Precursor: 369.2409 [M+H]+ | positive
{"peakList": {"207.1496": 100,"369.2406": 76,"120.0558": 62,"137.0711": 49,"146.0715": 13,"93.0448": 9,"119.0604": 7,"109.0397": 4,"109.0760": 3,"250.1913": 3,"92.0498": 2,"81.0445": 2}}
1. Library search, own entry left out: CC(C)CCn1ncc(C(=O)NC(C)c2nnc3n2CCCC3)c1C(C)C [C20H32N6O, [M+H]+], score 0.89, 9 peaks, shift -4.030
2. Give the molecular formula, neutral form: C20H28N6O
3. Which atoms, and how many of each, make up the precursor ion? C20H29N6O+
4. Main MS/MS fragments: 207.1496 C12H19N2O+, 146.0715 C8H8N3+, 137.0711 C7H9N2O+, 120.0558 C6H6N3+, 119.0604 C7H7N2+, 109.0760 C6H9N2+
5. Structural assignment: CC(C)CCn1ncc(C(=O)NC(C)c2nnc3ccccn23)c1C(C)C
6. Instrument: Bruker timsTOF Pro 2
7. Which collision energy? 20/40/60 eV combined
8. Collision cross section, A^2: 201.4
